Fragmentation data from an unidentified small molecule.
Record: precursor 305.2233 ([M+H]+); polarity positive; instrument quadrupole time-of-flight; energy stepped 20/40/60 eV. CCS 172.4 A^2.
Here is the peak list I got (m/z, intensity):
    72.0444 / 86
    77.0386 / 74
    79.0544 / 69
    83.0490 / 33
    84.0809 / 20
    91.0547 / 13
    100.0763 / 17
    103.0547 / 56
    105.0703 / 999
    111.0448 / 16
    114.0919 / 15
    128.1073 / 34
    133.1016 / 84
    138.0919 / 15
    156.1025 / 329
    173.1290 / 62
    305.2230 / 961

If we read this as [M+H]+, the neutral should be 305.2233 - 1.0073 = 304.2160 Da.
Mass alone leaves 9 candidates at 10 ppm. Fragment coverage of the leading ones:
C15H29FN2O3 -0.6 ppm, 31%
C18H28N2O2 +3.1 ppm, 100%
C15H32N2O2S -8.0 ppm, 31%
Assigned: C18H28N2O2; ppm error +3.1; rings + double bonds 6.
With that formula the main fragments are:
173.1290 C8H17N2O2+, loss of C10H12
156.1025 C8H14NO2+, loss of C10H15N
133.1016 C10H13+, loss of C8H16N2O2
105.0703 C8H9+, loss of C10H20N2O2
79.0544 C6H7+, loss of C12H22N2O2
77.0386 C6H5+, loss of C12H24N2O2; phenyl
72.0444 C3H6NO+, loss of C15H23NO
Each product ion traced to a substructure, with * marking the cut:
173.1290 *NCC1CCC(C(=O)N(C)C)O1
156.1025 *CC1CCC(C(=O)N(C)C)O1
133.1016 *C(C)Cc1ccccc1C
105.0703 *Cc1ccccc1C
Output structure Cc1ccccc1CC(C)NCC1CCC(C(=O)N(C)C)O1, formula C18H28N2O2.
